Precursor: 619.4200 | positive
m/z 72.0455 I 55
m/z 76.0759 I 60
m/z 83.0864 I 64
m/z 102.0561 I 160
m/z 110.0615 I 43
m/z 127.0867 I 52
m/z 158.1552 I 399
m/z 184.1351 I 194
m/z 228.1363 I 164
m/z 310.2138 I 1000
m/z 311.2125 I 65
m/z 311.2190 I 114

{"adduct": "[2M+H]+", "formula": "C16H27N3O3", "fragments": "310.2138 C16H28N3O3+, 184.1351 C10H18NO2+, 158.1552 C9H20NO+", "smiles": "CCc1noc(C)c1NC(=O)N(CC(C)O)C1CCCCC1", "name": "1-cyclohexyl-3-(3-ethyl-5-methyl-1,2-oxazol-4-yl)-1-(2-hydroxypropyl)urea", "instrument": "Bruker timsTOF Pro 2", "collision_energy": "20/40/60 eV combined", "ccs": "245.1"}
